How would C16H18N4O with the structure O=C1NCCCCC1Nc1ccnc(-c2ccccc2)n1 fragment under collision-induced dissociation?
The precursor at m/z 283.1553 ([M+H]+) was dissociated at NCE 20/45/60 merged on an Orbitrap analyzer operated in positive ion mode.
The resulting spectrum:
strong (>30%): 172.087 283.155
medium (5-30%): 69.045 84.081 104.050 155.061
weak (<5%): 56.050 238.134
